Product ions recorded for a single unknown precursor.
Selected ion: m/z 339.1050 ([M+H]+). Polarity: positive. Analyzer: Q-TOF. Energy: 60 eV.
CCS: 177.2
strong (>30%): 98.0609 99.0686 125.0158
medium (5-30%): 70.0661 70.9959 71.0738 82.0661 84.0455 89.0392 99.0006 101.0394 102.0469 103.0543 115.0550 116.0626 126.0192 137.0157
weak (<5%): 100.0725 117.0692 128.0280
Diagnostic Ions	125.0158 = chlorobenzyl
Formula	C15H19ClN4OS
Smiles	CN1CCOC(C(NCc2csnn2)c2ccc(Cl)cc2)C1
